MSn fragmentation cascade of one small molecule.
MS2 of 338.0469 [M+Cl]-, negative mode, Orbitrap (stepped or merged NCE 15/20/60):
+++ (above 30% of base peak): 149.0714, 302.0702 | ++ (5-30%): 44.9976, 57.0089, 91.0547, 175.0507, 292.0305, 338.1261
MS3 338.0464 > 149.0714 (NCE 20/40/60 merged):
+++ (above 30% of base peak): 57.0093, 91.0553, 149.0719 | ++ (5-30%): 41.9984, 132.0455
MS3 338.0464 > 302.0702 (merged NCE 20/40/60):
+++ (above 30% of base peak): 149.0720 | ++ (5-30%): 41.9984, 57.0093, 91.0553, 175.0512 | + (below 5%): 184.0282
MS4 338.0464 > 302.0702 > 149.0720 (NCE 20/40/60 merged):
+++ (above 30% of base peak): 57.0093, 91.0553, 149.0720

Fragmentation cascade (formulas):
C15H14Cl2N3O2- -(C7H5Cl2NO)-> C8H9N2O-
C15H14Cl2N3O2- -(ClH)-> C15H13ClN3O2- -(C7H4ClNO)-> C8H9N2O-
Question: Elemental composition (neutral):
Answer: C15H14ClN3O2
Question: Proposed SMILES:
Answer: O=C(Cc1ccccc1)NNC(=O)Nc1cccc(Cl)c1
